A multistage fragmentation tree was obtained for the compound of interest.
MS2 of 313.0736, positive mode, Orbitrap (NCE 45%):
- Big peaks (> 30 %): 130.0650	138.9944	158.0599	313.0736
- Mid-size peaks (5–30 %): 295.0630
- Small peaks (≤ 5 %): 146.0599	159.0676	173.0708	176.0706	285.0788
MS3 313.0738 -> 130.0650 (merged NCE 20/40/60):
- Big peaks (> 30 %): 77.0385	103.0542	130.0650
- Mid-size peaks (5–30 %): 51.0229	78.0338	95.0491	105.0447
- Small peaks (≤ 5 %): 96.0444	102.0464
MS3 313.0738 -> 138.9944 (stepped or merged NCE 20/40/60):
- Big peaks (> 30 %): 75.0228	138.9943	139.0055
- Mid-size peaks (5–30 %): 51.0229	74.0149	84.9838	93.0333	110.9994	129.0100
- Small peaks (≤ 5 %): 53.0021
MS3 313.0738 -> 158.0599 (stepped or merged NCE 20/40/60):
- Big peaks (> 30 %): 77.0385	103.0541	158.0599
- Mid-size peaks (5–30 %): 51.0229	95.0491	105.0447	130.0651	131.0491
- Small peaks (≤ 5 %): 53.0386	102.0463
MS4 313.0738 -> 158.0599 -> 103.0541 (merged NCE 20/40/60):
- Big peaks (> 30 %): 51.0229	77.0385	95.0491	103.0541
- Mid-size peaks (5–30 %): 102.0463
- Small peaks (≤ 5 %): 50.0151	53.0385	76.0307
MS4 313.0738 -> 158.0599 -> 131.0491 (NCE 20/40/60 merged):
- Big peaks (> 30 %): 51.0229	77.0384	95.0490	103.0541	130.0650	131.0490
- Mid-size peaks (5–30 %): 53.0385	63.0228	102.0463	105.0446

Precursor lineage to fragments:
C17H14ClN2O2+ -(C8H6ClNO2)-> C9H8N+
C17H14ClN2O2+ -(C10H10N2O)-> C7H4ClO+
C17H14ClN2O2+ -(C7H6ClNO)-> C10H8NO+ -(C2HNO)-> C8H7+
C17H14ClN2O2+ -(C7H6ClNO)-> C10H8NO+ -(CHN)-> C9H7O+
ADDUCT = [M+H]+
FORMULA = C17H13ClN2O2
SMILES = O=C(NCc1ccc(-c2ccco2)nc1)c1ccccc1Cl
